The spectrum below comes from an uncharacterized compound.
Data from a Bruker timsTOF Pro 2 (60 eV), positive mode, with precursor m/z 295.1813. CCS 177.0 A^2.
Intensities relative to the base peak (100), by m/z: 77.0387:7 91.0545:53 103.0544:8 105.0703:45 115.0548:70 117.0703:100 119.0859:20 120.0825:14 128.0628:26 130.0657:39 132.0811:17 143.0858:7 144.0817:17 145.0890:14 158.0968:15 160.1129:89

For [M+H]+ the neutral molecule weighs 295.1813 - 1.0073 = 294.1740.
Elemental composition C19H22N2O (+2.8 ppm, RDBE 10), picked from 14 formulas within 10 ppm.
Peak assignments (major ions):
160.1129 C11H14N+, loss of C8H9NO
117.0703 C9H9+, loss of C10H14N2O
115.0548 C9H7+, loss of C10H16N2O
105.0703 C8H9+, loss of C11H14N2O
91.0545 C7H7+, loss of C12H16N2O; benzyl/tropylium
Which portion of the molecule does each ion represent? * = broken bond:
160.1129 *C(C)N1CCc2ccccc2C1
117.0703 *CCc1ccccc1C*
115.0548 *CCc1ccccc1C*
91.0545 *c1ccc(C)cc1
The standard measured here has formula C19H22N2O and structure Cc1ccc(NC(=O)C(C)N2CCc3ccccc3C2)cc1.
